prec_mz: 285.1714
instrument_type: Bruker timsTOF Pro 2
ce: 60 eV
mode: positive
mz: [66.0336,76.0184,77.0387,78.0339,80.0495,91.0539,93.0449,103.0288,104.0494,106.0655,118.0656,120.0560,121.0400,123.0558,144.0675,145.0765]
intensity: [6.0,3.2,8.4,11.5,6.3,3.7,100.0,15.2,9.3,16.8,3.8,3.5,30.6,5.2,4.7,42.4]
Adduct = [M+H]+
Neutral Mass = 284.1637
Fragments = 145.0765 C9H9N2+; 121.0400 C6H5N2O+; 106.0655 C7H8N+; 104.0494 C7H6N+; 103.0288 C6H3N2+; 93.0449 C5H5N2+; 78.0339 C5H4N+; 77.0387 C6H5+
Formula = C16H20N4O
Rdbe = 9
Smiles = CC(C)Nc1ncccc1C(=O)NC(C)c1ccncc1
